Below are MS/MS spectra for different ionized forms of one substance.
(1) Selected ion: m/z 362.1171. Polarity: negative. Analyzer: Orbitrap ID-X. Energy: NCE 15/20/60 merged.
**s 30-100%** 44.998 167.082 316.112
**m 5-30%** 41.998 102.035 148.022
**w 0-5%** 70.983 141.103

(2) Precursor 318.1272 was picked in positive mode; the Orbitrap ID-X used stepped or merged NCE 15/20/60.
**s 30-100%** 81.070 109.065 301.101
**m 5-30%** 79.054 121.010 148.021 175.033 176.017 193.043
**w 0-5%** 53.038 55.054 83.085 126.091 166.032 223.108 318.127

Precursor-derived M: 317.1189 from 362.1171 as [M+HCOO]-; 317.1199 from 318.1272 as [M+H]+.
Neutral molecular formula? C16H19N3O2S. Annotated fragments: from the [M+H]+ precursor, 301.101 C16H17N2O2S+; 148.021 C8H6NS+; 109.065 C7H9O+; 81.070 C6H9+; 79.054 C6H7+. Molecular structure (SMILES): c1(CC(=O)NC2CCCCC2C(N)=O)nsc2ccccc12.
